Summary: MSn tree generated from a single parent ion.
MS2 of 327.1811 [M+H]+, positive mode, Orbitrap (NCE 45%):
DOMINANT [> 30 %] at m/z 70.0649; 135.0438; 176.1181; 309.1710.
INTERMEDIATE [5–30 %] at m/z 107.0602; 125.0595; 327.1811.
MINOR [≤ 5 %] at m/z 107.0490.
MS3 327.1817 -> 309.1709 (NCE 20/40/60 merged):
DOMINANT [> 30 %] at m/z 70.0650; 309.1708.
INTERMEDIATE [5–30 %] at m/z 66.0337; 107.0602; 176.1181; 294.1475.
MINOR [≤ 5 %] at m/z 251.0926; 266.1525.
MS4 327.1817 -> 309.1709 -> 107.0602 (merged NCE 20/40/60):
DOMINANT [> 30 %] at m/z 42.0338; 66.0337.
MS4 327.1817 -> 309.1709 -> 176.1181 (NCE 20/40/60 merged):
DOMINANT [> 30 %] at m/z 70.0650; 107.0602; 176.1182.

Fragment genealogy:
C18H23N4O2+ -(H2O)-> C18H21N4O+ -(C12H14N2O)-> C6H7N2+
C18H23N4O2+ -(H2O)-> C18H21N4O+ -(C8H7NO)-> C10H14N3+
Predicted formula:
C18H22N4O2
Tentative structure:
COc1cccc(C(=O)NCc2nc(C)cc(N3CCCC3)n2)c1
